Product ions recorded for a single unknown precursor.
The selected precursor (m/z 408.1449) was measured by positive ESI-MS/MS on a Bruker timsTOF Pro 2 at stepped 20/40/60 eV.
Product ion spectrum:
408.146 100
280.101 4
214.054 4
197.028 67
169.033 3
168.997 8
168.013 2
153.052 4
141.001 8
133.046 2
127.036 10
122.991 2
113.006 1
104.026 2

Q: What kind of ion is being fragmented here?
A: [M+H]+
Q: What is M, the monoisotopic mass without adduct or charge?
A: 407.1367
Q: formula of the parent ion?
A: C21H24F2NO3S+
Q: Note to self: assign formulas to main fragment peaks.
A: 214.054 C9H12NO3S+, 197.028 C9H9O3S+, 168.997 C7H5O3S+, 153.052 C9H7F2+, 127.036 C7H5F2+
Q: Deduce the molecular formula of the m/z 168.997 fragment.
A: C7H5O3S+
Q: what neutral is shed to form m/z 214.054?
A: C12H12F2
Q: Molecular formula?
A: C21H23F2NO3S
Q: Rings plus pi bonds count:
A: 10
Q: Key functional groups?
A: amide, sulfone, benzene ring, piperidine, aryl fluoride
Q: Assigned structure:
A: CCS(=O)(=O)c1cccc(C(=O)N2CCCCC2Cc2cc(F)ccc2F)c1
